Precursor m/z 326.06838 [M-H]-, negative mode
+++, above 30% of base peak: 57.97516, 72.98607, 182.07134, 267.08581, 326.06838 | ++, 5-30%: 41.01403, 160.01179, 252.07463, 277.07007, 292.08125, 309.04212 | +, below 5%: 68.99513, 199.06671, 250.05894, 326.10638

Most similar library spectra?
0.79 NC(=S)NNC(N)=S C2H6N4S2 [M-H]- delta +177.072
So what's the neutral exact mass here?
327.0766
Formula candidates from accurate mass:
C12H16F3NO4S (+1.4 ppm), C13H12F3N5S (-2.7 ppm), C15H15F2NO3S (+4.8 ppm); 33 CHNOPSFCl formulas within 5 ppm
Elemental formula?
C13H12F3N5S
Main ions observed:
267.08581 C12H10F3N4-; 252.07463 C12H9F3N3-; 182.07134 C11H8N3-; 72.98607 CHN2S-; 57.97516 CNS-
Can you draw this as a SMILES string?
Cc1cccc(-c2cc(C(F)(F)F)nc(NNC(N)=S)n2)c1
Which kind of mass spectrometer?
Orbitrap ID-X
Collision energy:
merged NCE 20/30/60
